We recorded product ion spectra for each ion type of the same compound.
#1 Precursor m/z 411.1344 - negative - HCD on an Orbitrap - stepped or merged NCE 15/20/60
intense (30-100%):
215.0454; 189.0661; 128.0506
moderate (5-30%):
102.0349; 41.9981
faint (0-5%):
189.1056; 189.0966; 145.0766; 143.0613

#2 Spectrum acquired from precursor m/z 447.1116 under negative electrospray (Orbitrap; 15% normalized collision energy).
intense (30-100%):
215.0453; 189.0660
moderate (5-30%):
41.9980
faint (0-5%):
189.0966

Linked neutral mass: 412.1417 from 411.1344 as [M-H]-, 412.1422 from 447.1116 as [M+Cl]-
{"formula": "C25H20N2O4", "fragments": "from the [M-H]- precursor, 215.0454 C11H7N2O3-, 189.0661 C10H9N2O2-, 128.0506 C9H6N-, 102.0349 C7H4N-, 41.9981 CNO-", "smiles": "N#Cc1ccc(C(CC(=O)O)NC(=O)OCC2c3ccccc3-c3ccccc32)cc1"}
